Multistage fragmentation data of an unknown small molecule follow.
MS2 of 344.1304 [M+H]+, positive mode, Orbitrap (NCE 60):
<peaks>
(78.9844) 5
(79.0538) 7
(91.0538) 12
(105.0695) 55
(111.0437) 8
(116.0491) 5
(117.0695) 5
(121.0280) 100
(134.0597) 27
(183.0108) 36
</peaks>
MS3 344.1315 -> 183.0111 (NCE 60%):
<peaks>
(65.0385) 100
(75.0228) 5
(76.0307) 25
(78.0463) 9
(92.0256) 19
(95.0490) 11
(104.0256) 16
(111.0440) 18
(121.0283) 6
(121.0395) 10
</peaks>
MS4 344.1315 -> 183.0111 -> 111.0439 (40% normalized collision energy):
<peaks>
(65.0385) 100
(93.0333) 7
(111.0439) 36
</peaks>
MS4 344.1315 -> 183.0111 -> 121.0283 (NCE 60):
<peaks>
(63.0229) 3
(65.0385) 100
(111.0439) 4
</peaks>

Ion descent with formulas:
C19H22NO3S+ -(C11H15N)-> C8H7O3S+ -(CH2OS)-> C7H5O2+
Q: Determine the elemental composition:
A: C19H21NO3S
Q: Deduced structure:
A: CC1(C)CN(C(=O)c2ccc(S(C)(=O)=O)cc2)C1c1ccccc1
